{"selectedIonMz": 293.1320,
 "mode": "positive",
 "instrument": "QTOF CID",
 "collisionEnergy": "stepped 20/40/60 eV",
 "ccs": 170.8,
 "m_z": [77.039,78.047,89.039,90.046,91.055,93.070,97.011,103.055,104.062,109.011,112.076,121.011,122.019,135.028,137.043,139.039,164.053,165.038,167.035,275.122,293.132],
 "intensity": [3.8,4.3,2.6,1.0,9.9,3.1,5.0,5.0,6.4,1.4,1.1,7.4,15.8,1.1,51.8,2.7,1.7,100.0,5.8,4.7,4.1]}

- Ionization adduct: [M+H]+
- Proposed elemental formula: C15H20N2O2S
- Can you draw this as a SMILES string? CSc1ccc(C)c(C(=O)NC2CCCCNC2=O)c1
